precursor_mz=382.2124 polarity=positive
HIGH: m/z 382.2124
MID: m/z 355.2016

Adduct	[M+H]+
Formula	C22H27N3O3
Precursor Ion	C22H28N3O3+
Smiles	COC(=O)CC1CCC(c2ccc(-c3nc(C(N)=O)c(C)nc3C)cc2)CC1
Instrument	Orbitrap ID-X
Collision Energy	NCE 20
